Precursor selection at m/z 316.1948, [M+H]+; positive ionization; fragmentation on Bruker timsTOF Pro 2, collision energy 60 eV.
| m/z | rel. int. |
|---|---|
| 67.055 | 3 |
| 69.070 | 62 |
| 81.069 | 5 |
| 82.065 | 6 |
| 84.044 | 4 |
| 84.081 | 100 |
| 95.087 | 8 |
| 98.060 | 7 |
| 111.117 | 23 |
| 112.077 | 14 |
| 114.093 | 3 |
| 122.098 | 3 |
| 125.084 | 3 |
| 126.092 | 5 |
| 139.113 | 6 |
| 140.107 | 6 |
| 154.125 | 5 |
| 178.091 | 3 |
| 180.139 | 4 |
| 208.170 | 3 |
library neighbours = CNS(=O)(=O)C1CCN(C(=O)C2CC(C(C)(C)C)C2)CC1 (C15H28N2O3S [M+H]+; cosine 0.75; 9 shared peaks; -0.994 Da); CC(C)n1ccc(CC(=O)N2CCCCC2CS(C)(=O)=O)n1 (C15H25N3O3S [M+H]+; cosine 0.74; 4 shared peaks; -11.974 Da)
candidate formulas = C16H27ClFN3 (-0.7 ppm), C16H29NO3S (+2.2 ppm), C13H27F2NO5 (+5.7 ppm); 14 CHNOPSFCl formulas within 10 ppm
formula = C16H29NO3S
precursor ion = C16H30NO3S+
fragments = 112.077 C6H10NO+; 111.117 C8H15+; 95.087 C7H11+; 84.081 C5H10N+; 69.070 C5H9+
groups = amide, sulfone, piperidine
smiles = CCS(=O)(=O)C1CCN(C(=O)C2(C)CCCCCC2)CC1
name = 4-(ethanesulfonyl)-1-(1-methylcycloheptanecarbonyl)piperidine
